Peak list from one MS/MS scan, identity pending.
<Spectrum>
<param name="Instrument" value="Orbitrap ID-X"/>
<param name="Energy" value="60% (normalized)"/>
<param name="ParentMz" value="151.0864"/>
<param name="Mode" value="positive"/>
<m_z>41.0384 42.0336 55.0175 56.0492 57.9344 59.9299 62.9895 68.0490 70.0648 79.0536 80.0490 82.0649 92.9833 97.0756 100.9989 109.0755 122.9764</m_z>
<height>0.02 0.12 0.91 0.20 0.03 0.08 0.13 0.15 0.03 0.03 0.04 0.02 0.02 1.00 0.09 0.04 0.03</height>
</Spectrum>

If [M+H-H2O]+ is correct, the neutral compound is 151.0864 + 17.0033 = 168.0897 Da.
Just C8H12N2O2 matches inside 5 ppm; mass error -1.1 ppm, RDBE 4.
Subformula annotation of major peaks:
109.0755 C6H9N2+, loss of C2H2O
97.0756 C5H9N2+, loss of C3H2O
80.0490 C5H6N+, loss of C3H5NO
55.0175 C3H3O+, loss of C5H8N2
Confirmed: Cc1cc(C)n(CCC(=O)O)n1 (C8H12N2O2).
